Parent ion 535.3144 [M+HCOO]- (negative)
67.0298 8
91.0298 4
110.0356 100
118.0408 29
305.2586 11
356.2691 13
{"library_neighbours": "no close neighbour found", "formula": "C26H42N4O5", "class": "Nucleosides, nucleotides, and analogues > Pyrimidine nucleosides > Pyrimidine 2-deoxyribonucleosides", "groups": "amide, alcohol, nitrile, pyrimidine, long alkyl chain", "smiles": "CCCCCCCCCCCCCCCC(=O)Nc1ccn(C2OC(CO)C(O)C2C#N)c(=O)n1", "name": "Sapacitabine", "instrument": "Orbitrap ID-X", "collision_energy": "NCE 60%"}
